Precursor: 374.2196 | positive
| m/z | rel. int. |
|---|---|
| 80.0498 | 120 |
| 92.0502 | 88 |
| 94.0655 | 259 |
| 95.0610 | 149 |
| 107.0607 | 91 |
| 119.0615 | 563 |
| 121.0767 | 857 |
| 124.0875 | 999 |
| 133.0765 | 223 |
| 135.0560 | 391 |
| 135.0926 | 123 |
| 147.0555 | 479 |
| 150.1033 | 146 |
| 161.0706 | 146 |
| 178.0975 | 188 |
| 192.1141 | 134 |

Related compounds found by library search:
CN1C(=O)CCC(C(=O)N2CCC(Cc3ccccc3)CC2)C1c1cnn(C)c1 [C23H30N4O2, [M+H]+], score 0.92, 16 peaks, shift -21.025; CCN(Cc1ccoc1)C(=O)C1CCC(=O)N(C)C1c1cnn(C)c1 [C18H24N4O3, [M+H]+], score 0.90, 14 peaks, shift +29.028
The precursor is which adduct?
[M+H]+
Formulas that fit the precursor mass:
C14H30F3N5OS (0.0 ppm), C19H27N5O3 (+2.5 ppm), C13H32FN5O4S (-9.6 ppm); 43 CHNOPSFCl formulas within 10 ppm
Formula:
C19H27N5O3
Annotated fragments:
178.0975 C9H12N3O+, 147.0555 C8H7N2O+, 135.0560 C7H7N2O+, 133.0765 C8H9N2+, 124.0875 C6H10N3+, 121.0767 C7H9N2+, 119.0615 C7H7N2+, 94.0655 C6H8N+
Report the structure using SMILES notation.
Cc1noc(C)c1CC(C)NC(=O)C1CCC(=O)N(C)C1c1cnn(C)c1
Which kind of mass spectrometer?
Bruker timsTOF Pro 2
Collision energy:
60 eV
CCS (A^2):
184.9
